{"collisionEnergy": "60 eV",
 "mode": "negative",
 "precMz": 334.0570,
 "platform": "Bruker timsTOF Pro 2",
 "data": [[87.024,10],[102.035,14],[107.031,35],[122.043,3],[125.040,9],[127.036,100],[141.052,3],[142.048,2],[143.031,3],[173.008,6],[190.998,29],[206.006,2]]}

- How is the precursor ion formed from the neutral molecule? [M-H]-
- How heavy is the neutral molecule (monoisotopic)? 335.0639
- Give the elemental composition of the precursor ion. C13H14F2NO5S-
- Exercise: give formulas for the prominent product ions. 190.998 C7H5F2O2S-; 127.036 C7H5F2-; 107.031 C7H4F-
- formula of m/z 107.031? C7H4F-
- What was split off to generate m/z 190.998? C6H9NO3
- Formula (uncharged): C13H15F2NO5S
- RDBE: 6
- Can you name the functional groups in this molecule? carboxylic acid, sulfonamide, benzene ring, morpholine
- Enter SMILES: c1(S(=O)(=O)N2CCOCC2CC(=O)O)cccc(C(F)F)c1
- Identify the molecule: 2-{4-[3-(difluoromethyl)benzenesulfonyl]morpholin-3-yl}acetic acid
